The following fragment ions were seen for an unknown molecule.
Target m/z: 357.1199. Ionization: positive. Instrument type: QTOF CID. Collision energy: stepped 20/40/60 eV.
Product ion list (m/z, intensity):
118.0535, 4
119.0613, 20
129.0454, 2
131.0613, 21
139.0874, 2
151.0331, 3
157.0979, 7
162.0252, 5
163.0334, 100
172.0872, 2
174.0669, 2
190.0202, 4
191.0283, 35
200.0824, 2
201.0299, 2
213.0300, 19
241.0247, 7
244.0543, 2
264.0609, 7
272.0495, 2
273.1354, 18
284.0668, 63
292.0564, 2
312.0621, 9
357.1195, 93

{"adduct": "[M+H]+", "formula": "C15H18F2N4O2S", "smiles": "CCNC(=O)C(C)NC(=O)Cn1c(SC(F)F)nc2ccccc21"}
